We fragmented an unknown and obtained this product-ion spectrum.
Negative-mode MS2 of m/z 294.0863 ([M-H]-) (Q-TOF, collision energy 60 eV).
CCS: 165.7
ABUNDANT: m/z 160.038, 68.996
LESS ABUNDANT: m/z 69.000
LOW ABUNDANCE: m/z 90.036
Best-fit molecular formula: C14H12F3N3O. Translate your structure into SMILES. Cc1nc(C(F)(F)F)ccc1C(=O)NCc1ccccn1.
